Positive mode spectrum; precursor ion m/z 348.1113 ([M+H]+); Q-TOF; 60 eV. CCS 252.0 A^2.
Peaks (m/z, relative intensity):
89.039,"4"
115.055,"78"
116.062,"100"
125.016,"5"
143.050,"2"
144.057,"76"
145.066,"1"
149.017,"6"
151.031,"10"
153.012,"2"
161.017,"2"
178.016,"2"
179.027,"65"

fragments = 179.027 C10H8ClO+; 151.031 C9H8Cl+; 149.017 C9H6Cl+; 125.016 C7H6Cl+; 116.062 C9H8+; 115.055 C9H7+; 89.039 C7H5+
diagnostic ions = 125.016 = chlorobenzyl
formula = C17H18ClN3O3
rdbe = 10
groups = alcohol; tertiary amine; benzene ring; pyrrolidine; aryl chloride
smiles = Cc1nnc(C2CC(O)CN2CC2=Cc3cc(Cl)ccc3OC2)o1
